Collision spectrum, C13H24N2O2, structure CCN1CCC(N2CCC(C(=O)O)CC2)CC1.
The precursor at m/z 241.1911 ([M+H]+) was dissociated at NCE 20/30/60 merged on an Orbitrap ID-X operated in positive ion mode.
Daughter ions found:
HIGH (above 30% of base peak) at m/z 241.191 [C13H25N2O2+],112.112 [C7H14N+].
MID (5-30%) at m/z 84.080 [C5H10N+],58.065 [C3H8N+],55.054 [C4H7+].
LOW (below 5%) at m/z 156.102 [C8H14NO2+],69.070 [C5H9+],56.049 [C3H6N+].
